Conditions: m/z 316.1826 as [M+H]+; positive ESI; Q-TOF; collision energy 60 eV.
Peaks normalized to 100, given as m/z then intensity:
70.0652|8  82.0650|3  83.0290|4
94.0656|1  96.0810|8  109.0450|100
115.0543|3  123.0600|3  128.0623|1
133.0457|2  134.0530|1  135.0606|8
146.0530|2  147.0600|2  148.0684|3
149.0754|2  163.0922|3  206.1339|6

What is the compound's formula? C18H22FN3O. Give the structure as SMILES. Fc1ccc(CC2CCN(Cc3nnc(C4CC4)o3)CC2)cc1. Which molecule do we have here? 1-[(5-cyclopropyl-1,3,4-oxadiazol-2-yl)methyl]-4-[(4-fluorophenyl)methyl]piperidine.
